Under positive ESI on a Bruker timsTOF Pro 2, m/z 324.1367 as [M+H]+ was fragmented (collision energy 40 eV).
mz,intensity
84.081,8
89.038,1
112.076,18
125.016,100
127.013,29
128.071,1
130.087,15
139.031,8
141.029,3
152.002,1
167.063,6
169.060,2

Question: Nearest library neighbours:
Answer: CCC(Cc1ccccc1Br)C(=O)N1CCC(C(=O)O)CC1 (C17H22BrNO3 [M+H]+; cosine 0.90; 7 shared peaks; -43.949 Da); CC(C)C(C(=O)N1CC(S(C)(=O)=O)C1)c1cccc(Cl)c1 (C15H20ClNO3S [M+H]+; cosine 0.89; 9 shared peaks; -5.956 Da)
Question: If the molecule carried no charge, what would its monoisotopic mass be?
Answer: 323.1288
Question: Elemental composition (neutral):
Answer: C17H22ClNO3
Question: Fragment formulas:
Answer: 167.063 C10H12Cl+; 130.087 C6H12NO2+; 125.016 C7H6Cl+; 112.076 C6H10NO+; 84.081 C5H10N+
Question: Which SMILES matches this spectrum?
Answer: CC(C)C(C(=O)N1CCC(C(=O)O)CC1)c1cccc(Cl)c1
